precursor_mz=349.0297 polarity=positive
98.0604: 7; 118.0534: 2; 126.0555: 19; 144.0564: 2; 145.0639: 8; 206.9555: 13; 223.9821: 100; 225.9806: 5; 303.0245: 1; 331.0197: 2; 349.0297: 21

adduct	[M+H]+
formula	C14H13BrN4O2
fragments	223.9821 C8H7BrN3+; 206.9555 C8H4BrN2+; 126.0555 C6H8NO2+; 98.0604 C5H8NO+
smiles	O=C1CC(C(=O)Nc2ccc3cc(Br)cnc3n2)CCN1
instrument	Bruker timsTOF Pro 2
collision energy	stepped 20/40/60 eV
ccs	170.0
